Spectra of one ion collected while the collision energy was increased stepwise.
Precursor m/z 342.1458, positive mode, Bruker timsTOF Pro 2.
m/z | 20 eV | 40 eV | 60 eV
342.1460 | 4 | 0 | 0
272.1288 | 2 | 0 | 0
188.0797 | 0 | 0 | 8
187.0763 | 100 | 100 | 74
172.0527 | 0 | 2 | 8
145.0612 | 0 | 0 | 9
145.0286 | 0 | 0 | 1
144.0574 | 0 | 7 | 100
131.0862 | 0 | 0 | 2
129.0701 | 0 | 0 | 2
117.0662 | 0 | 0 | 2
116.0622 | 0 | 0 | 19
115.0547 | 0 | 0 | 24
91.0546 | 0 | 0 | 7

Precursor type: [M+H]+
Annotate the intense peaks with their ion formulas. 187.0763 C12H11O2+, 116.0622 C9H8+, 115.0547 C9H7+
Suggest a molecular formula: C18H19N3O4
Structure, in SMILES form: CC(C)c1ccc2occ(C(=O)N3CCOCC3c3ncon3)c2c1
Library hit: 3-(1,2,4-oxadiazol-3-yl)-4-[5-(propan-2-yl)-1-benzofuran-3-carbonyl]morpholine
